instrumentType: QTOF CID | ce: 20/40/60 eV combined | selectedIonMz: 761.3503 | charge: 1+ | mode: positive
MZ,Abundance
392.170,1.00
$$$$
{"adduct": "[2M+Na]+", "neutral_mass": "369.1801", "formula": "C19H23N5O3"}
